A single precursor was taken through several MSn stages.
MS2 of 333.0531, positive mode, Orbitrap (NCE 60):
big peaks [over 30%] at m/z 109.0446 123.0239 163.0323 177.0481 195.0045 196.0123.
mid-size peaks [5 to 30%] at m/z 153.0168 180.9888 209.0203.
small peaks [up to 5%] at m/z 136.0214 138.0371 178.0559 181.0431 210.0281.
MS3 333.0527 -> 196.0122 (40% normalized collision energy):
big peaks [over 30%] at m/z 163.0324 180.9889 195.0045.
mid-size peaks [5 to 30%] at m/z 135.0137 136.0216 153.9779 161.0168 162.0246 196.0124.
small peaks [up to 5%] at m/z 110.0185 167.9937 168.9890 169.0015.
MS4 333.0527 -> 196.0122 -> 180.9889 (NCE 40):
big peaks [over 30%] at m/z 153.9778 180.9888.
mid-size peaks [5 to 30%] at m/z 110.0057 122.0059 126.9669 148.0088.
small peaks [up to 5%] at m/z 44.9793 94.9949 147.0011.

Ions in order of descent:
C16H14FN2OS2+ -(C8H6FO)-> C8H8N2S2+ -(CH3)-> C7H5N2S2+
Adduct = [M+H]+
Formula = C16H13FN2OS2
Smiles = Cc1sc2ncnc(SCC(=O)c3ccccc3F)c2c1C
